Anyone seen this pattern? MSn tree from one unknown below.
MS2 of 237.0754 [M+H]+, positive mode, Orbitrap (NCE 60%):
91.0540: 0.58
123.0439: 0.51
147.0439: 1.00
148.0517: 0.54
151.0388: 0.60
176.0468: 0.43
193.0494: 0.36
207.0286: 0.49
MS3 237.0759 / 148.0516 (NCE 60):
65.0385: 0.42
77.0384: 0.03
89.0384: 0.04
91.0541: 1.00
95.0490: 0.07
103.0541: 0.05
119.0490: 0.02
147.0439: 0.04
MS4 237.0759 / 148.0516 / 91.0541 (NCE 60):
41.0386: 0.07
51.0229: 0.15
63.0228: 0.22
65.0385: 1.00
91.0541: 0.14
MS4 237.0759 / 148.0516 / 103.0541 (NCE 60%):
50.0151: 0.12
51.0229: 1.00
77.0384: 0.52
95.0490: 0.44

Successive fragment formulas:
C12H13O5+, minus C3H5O3 gives C9H8O2+, minus CHO2 gives C8H7+
1. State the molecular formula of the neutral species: C12H12O5
2. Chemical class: Coumarins and derivatives
3. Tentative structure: COc1cc2ccc(=O)oc2c(OC)c1OC
4. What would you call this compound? Dimethylfraxetin
5. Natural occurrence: Zanthoxylum ailanthoides, Zanthoxylum nitidum, Zanthoxylum integrifoliolum and others
